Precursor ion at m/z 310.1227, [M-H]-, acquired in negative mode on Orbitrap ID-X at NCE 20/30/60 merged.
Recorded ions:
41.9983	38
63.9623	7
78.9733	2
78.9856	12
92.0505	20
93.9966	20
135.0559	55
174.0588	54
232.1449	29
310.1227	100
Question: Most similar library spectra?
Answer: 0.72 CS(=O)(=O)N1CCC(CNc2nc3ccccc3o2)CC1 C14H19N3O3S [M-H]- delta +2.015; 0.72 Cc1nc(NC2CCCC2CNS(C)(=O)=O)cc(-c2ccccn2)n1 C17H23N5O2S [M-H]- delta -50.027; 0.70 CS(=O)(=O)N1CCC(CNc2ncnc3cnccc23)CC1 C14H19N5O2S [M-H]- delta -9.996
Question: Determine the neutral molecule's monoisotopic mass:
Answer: 311.1304
Question: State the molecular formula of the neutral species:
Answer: C14H21N3O3S
Question: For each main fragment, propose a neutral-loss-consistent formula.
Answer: 232.1449 C13H18N3O-, 174.0588 C7H12NO2S-, 135.0559 C7H7N2O-, 93.9966 CH4NO2S-, 41.9983 CNO-
Question: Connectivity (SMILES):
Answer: Cc1ncccc1C(=O)NCC1CCN(S(C)(=O)=O)CC1
